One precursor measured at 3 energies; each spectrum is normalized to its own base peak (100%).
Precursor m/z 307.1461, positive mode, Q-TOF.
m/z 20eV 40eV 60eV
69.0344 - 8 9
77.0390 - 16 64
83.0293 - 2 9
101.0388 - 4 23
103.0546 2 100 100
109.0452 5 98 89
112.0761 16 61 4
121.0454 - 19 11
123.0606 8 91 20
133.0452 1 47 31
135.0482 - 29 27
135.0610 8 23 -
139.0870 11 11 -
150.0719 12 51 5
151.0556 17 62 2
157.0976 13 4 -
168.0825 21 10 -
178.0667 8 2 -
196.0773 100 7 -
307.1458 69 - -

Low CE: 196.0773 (C10H11FNO2+) most intense. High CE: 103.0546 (C8H7+) most intense.
1. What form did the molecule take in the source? [M+H]+
2. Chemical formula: C16H19FN2O3
3. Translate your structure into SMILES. CC1CC(=O)NC(C(=O)NC2(c3ccccc3F)COC2)C1
4. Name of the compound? rac-(2R,4R)-N-[3-(2-fluorophenyl)oxetan-3-yl]-4-methyl-6-oxopiperidine-2-carboxamide
